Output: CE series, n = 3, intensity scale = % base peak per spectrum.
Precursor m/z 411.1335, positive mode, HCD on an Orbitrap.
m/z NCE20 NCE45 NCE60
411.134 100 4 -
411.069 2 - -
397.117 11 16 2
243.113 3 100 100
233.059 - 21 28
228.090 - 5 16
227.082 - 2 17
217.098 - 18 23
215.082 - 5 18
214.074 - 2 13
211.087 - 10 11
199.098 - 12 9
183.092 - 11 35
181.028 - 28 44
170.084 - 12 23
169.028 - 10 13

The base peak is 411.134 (C20H20ClN6O2+) when the collision energy is low and 243.113 (C14H15N2O2+) when it is high.
- Which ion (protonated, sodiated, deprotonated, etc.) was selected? [M+H]+
- For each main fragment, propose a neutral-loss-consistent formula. 397.117 C19H18ClN6O2+; 243.113 C14H15N2O2+; 227.082 C13H11N2O2+; 217.098 C12H13N2O2+; 215.082 C12H11N2O2+; 211.087 C13H11N2O+; 199.098 C11H11N4+; 183.092 C12H11N2+
- Formula: C20H19ClN6O2
- Propose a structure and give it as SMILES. COC(=O)c1ccc2nc(C3CCN(c4ncnc5[nH]cc(Cl)c45)CC3)[nH]c2c1
